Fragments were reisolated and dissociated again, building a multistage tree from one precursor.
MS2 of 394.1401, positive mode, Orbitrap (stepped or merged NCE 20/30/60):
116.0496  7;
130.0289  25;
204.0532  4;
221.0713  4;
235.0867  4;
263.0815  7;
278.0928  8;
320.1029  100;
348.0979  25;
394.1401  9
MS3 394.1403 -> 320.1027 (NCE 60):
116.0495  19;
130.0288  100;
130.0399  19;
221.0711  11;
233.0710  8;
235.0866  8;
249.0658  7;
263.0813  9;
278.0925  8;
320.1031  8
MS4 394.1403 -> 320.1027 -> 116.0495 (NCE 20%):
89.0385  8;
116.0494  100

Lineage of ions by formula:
C21H20N3O5+ -(C3H6O2)-> C18H14N3O3+ -(C10H8N2O3)-> C8H6N+
- Precursor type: [M+H]+
- What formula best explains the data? C21H19N3O5
- SMILES: CCOC(=O)Cn1nc(-c2ccc3c(c2)N(C)C(=O)CO3)c2ccccc2c1=O
